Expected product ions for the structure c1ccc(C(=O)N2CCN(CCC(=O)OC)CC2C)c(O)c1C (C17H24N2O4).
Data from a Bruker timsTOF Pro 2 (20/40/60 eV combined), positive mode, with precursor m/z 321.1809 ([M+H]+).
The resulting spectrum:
30-100%	113.1077 [C6H13N2+],135.0445 [C8H7O2+],187.1447 [C9H19N2O2+]
5-30%	77.0392 [C6H5+],79.0547 [C6H7+],98.0844 [C5H10N2+],107.0496 [C7H7O+],321.1812 [C17H25N2O4+]
0-5%	70.0658 [C4H8N+]
